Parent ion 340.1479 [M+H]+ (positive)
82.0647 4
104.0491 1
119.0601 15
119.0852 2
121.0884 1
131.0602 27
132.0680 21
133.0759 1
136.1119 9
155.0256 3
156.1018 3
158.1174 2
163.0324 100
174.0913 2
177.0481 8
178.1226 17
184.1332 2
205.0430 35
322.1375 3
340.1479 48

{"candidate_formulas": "C19H21N3OS (+0.3 ppm), C10H22ClN7O4 (-4.6 ppm), C17H26NO2PS (-4.6 ppm); 24 CHNOPSFCl formulas within 5 ppm", "formula": "C19H21N3OS", "groups": "amide; thioether; benzene ring; imidazole", "smiles": "Cc1cc(C)c(NC(=O)CSCc2nc3ccccc3[nH]2)c(C)c1", "instrument": "Orbitrap ID-X", "collision_energy": "NCE 20/30/60 merged"}
